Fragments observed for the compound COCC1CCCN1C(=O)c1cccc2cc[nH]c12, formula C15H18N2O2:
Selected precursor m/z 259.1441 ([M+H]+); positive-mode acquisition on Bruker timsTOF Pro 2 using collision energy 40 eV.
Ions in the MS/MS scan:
+++ [> 30 %]: 116.050	144.045. ++ [5–30 %]: 89.039. + [≤ 5 %]: 134.061	227.119.
